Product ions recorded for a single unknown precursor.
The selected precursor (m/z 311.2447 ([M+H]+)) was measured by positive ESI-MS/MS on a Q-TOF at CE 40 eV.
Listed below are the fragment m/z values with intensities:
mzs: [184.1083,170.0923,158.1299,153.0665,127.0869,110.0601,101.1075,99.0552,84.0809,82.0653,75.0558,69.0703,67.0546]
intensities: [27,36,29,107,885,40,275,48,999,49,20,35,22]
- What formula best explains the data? C16H30N4O2
- SMILES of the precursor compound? CNC(=O)NC1CCN(C(=O)NC2CCCCCCC2)CC1
